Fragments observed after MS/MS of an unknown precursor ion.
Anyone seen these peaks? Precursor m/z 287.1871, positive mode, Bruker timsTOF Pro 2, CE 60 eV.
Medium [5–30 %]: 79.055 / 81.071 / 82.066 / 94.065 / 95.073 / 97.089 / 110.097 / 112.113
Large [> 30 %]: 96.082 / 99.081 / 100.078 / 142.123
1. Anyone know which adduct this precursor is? [M+H]+
2. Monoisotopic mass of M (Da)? 286.1794
3. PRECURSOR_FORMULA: C16H23N4O+
4. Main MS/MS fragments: 142.123 C8H16NO+, 100.078 C5H10NO+, 99.081 C6H11O+
5. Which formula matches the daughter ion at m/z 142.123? C8H16NO+
6. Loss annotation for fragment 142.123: C8H7N3
7. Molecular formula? C16H22N4O
8. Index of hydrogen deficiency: 8
9. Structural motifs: methoxy, tertiary amine, benzene ring, piperidine
10. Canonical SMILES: COC1CN(Cc2ncnn2-c2ccccc2)CCC1C
